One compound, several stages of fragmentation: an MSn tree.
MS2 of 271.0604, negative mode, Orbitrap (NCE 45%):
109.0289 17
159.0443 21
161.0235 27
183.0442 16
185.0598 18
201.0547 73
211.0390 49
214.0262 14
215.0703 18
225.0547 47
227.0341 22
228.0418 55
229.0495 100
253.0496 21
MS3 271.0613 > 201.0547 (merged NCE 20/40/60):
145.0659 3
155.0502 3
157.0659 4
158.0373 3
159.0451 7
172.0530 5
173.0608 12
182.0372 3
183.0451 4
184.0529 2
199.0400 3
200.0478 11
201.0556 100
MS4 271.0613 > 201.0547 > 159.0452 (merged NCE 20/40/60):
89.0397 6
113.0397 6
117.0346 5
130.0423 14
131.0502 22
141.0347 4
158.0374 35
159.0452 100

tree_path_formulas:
C15H11O5- -(C3H2O2)-> C12H9O3- -(C2H2O)-> C10H7O2-
adduct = [M-H]-
formula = C15H12O5
smiles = O=C1COc2cc(O)ccc2-c2cc(O)c(O)cc2C1
name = Protosappanin A
main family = Fabaceae
